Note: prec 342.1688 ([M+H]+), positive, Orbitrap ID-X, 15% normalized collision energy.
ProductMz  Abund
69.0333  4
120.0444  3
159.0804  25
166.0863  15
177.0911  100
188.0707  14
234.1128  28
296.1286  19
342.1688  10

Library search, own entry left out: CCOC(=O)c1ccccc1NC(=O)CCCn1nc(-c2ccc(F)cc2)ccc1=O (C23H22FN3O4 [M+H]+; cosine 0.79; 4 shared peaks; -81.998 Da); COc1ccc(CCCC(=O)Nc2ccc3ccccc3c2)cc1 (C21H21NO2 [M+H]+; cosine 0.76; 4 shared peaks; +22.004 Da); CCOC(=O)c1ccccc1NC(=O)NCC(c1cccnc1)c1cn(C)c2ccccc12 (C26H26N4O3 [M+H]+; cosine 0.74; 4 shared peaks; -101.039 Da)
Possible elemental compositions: C15H23F4NO3 (+0.3 ppm), C18H25F2NOS (-2.8 ppm), C20H23NO4 (-3.5 ppm), C18H22F3NO2 (+3.7 ppm), C12H24FN3O7 (+5.0 ppm); 22 CHNOPSFCl formulas within 5 ppm
What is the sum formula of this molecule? C20H23NO4
Looking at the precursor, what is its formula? C20H24NO4+
Connectivity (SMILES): CCOC(=O)c1ccccc1NC(=O)CCCOc1ccccc1C
